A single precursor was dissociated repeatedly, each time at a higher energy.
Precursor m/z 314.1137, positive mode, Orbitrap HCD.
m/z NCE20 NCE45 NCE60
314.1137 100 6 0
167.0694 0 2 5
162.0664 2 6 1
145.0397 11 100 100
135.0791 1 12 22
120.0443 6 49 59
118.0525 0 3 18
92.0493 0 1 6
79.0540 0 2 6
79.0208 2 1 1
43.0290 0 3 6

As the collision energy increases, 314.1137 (C16H16N3O4+) gives way to 145.0397 (C8H5N2O+) as the dominant ion.
ADDUCT	[M+H]+
FRAGMENTS	145.0397 C8H5N2O+, 135.0791 C7H9N3+, 118.0525 C7H6N2+
FORMULA	C16H15N3O4
CLASS	Phenylpropanoids and polyketides / Depsides and depsidones
SMILES	NC(N)=Nc1ccc(C(=O)Oc2ccc(CC(=O)O)cc2)cc1
